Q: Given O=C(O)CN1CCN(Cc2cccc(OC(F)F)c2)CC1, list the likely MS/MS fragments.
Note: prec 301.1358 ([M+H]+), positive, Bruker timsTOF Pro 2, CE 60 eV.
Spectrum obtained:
S (30-100%): 157.0465 [C8H7F2O+]; 109.0456; 107.0501; 83.0295; 77.0389 [C6H5+] | M (5-30%): 84.0684 [C4H8N2+]; 83.0606 [C4H7N2+]; 79.0545 [C6H7+] | W (0-5%): 99.0921 [C5H11N2+]; 89.0387 [C7H5+]; 74.0600 [C3H8NO+]
CCS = 165.9
